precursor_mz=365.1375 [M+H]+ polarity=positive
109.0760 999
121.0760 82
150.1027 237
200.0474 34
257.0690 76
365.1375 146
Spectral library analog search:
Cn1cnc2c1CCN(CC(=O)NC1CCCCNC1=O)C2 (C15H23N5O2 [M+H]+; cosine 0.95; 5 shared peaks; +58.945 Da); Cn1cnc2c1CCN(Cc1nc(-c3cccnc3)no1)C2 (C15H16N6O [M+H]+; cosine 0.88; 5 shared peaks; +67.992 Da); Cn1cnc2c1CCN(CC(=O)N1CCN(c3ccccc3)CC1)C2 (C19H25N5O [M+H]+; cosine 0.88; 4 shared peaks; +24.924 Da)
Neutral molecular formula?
C17H21ClN4O3
Main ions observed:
257.0690 C11H14ClN2O3+; 200.0474 C9H11ClNO2+; 150.1027 C8H12N3+; 121.0760 C7H9N2+; 109.0760 C6H9N2+
In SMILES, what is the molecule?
COc1cc(OC)c(NC(=O)CN2CCc3c(ncn3C)C2)cc1Cl
Instrument:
Orbitrap ID-X
Collision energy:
20% (normalized)
